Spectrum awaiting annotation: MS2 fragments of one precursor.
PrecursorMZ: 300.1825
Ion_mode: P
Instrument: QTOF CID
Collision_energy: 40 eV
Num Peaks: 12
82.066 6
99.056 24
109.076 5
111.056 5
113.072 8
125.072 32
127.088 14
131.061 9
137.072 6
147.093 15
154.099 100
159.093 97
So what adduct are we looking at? [M+H]+. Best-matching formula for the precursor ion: C16H22N5O+. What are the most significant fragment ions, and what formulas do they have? 159.093 C10H11N2+, 154.099 C7H12N3O+, 147.093 C9H11N2+, 125.072 C6H9N2O+, 99.056 C4H7N2O+. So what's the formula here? C16H21N5O. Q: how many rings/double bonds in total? 9. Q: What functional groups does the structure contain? tertiary amine; urea; benzene ring; imidazole. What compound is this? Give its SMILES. CCn1c(CN2CC(N3CCNC3=O)C2)nc2ccccc21.
